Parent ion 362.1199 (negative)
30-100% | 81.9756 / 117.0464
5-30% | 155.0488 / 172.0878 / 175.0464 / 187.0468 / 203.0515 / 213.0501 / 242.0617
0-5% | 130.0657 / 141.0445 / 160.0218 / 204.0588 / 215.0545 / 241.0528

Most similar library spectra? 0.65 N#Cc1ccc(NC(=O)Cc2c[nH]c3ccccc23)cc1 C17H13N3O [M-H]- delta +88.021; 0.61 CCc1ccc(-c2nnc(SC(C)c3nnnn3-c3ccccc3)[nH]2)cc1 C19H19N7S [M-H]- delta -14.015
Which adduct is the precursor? [M-H]-
Candidate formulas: C18H17N7S (+1.5 ppm), C9H17F4N7O4 (-1.8 ppm), C10H18FN9O3S (+9.5 ppm); 92 CHNOPSFCl formulas within 10 ppm
Top-ranked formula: C18H17N7S
Can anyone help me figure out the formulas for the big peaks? 204.0588 C10H10N3S-, 203.0515 C10H9N3S-, 172.0878 C10H10N3-, 155.0488 C9H5N3-
Which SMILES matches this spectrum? CCc1ccc(-c2nc(SCc3nnnn3-c3ccccc3)n[nH]2)cc1
Instrument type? Bruker timsTOF Pro 2
Energy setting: 60 eV
Collision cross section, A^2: 184.8
